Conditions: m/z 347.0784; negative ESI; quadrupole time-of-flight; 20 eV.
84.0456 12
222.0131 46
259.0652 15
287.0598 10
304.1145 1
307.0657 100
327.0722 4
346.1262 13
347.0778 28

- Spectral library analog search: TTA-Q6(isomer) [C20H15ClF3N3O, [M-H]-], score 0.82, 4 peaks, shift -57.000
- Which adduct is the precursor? [M-H]-
- Formula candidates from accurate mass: C15H16ClF3N2O2 (+1.3 ppm), C15H21FO4S2 (-2.5 ppm), C17H17ClN2O4 (-5.8 ppm); 107 CHNOPSFCl formulas within 10 ppm
- Neutral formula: C15H16ClF3N2O2
- Product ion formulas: 327.0722 C15H14ClF2N2O2-, 307.0657 C15H13ClFN2O2-, 287.0598 C15H12ClN2O2-, 222.0131 C11H6ClFNO-, 84.0456 C4H6NO-
- What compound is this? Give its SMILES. O=C(CCN1CCCC1=O)NC(c1ccc(Cl)cc1)C(F)(F)F
